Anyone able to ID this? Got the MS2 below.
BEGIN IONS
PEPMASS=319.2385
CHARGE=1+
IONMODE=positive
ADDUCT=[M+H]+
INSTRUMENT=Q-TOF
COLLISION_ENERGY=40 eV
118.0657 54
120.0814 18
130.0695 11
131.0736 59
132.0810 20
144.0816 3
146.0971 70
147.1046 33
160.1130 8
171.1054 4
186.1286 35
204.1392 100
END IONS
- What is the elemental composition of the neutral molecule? C19H30N2O2
- Functional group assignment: alcohol; secondary amine; aniline nitrogen; benzene ring; morpholine
- What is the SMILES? CC1CN(c2ccccc2CNC2CCCC2CO)CC(C)O1
- Identify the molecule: [2-({[2-(2,6-dimethylmorpholin-4-yl)phenyl]methyl}amino)cyclopentyl]methanol
